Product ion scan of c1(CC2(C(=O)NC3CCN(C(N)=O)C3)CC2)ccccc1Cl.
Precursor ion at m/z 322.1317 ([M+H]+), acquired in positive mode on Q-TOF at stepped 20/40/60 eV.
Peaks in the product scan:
115.055 123 C9H7+
125.016 341 C7H6Cl+
127.055 49 C10H7+
128.062 98 C10H8+
129.070 327 C10H9+
130.078 421 C10H10+
137.015 22 C8H6Cl+
151.031 39 C9H8Cl+
165.047 314 C10H10Cl+
192.057 38 C11H11ClN+
193.042 212 C11H10ClO+
279.126 70 C15H20ClN2O+
305.106 999 C16H18ClN2O2+
322.133 78 C16H21ClN3O2+
CCS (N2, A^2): 170.5
